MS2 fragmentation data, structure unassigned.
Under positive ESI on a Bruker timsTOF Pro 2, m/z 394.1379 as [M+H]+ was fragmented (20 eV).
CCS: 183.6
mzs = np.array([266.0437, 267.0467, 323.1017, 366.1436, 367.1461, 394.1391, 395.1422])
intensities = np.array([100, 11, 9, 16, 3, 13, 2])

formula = C19H18F3N3O3
smiles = CC1C(=O)NCCCN1C(=O)c1ccc(Oc2ccc(C(F)(F)F)cn2)cc1
